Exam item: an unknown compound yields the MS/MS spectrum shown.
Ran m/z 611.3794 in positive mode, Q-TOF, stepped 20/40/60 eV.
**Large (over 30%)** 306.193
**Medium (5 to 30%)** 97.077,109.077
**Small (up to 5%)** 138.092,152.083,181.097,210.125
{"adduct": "[2M+H]+", "neutral_mass": "305.1852", "precursor_ion": "C30H47N10O4+", "fragments": "306.193 C15H24N5O2+; 152.083 C7H10N3O+; 138.092 C8H12NO+; 109.077 C6H9N2+; 97.077 C5H9N2+", "formula": "C15H23N5O2", "rdbe": "7", "groups": "urea, pyrazole", "smiles": "Cc1n[nH]c(C)c1CNC(=O)NC(CC)c1c(C)noc1C", "name": "1-[1-(3,5-dimethyl-1,2-oxazol-4-yl)propyl]-3-[(3,5-dimethyl-1H-pyrazol-4-yl)methyl]urea"}
